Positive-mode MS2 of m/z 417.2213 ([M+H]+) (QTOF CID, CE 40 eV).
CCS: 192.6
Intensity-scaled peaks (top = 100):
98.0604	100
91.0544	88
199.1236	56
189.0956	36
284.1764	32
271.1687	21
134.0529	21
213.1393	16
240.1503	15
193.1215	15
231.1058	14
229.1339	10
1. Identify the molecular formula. C21H26F2N6O
2. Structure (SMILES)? Cc1nn(Cc2ccccc2)c(C)c1C1COCCN1Cc1ncnn1CC(F)F
3. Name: 3-(1-benzyl-3,5-dimethyl-1H-pyrazol-4-yl)-4-{[1-(2,2-difluoroethyl)-1H-1,2,4-triazol-5-yl]methyl}morpholine
